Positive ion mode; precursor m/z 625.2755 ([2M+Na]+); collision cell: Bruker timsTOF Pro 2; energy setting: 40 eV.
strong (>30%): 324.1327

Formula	C16H19N3O3
